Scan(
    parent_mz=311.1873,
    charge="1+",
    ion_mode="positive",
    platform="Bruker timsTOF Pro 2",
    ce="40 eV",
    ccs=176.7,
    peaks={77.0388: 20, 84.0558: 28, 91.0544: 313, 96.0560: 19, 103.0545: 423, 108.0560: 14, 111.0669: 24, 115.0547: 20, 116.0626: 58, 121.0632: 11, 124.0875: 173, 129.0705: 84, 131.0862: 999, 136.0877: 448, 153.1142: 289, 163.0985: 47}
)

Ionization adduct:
[M+H]+
Q: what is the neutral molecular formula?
C18H22N4O
Give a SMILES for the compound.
O=C(NCCc1nncn1C1CC1)C1(c2ccccc2)CCC1
